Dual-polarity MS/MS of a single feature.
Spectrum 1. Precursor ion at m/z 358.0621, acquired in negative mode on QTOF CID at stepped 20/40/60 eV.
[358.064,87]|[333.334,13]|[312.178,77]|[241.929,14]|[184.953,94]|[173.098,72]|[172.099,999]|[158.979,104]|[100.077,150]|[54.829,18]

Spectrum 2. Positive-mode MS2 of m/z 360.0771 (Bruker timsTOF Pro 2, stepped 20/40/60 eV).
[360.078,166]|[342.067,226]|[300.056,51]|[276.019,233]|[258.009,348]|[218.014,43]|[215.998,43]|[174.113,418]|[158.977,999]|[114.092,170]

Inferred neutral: 359.0694 from 358.0621 as [M-H]-, 359.0698 from 360.0771 as [M+H]+
formula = C16H19Cl2NO4
fragments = from the [M+H]+ precursor, 342.067 C16H18Cl2NO3+, 276.019 C11H12Cl2NO3+, 258.009 C11H10Cl2NO2+, 174.113 C8H16NO3+, 158.977 C7H5Cl2+
smiles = c1(Cl)cccc(Cl)c1CC(=O)N(CCC(=O)O)C1CCOCC1
